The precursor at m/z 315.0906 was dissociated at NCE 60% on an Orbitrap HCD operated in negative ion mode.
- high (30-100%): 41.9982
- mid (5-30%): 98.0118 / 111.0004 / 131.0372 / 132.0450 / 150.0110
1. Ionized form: [M-H]-
2. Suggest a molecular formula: C17H17ClN2O2
3. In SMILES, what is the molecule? CC(NC(=O)CNC(=O)c1cccc(Cl)c1)c1ccccc1
